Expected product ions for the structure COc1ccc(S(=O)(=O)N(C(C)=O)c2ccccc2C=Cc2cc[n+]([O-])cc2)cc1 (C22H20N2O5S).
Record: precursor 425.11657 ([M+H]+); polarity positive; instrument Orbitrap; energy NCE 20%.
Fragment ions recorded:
W 0-5%: 171.01128. M 5-30%: 195.09190; 220.09987; 383.10678; 425.11697. S 30-100%: 237.10266.
